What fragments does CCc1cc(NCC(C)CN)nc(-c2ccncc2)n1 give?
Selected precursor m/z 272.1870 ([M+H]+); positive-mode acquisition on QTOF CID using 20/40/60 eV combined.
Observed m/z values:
major (> 30 %) at m/z 201.1138 [C11H13N4+],272.1886 [C15H22N5+].
moderate (5–30 %) at m/z 105.0452 [C6H5N2+],184.0875 [C11H10N3+],186.0899 [C10H10N4+],213.1136 [C12H13N4+],255.1609 [C15H19N4+].
minor (≤ 5 %) at m/z 80.0501 [C5H6N+],97.0755,151.1231,158.0713 [C9H8N3+],186.1030 [C11H12N3+].
CCS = 171.0
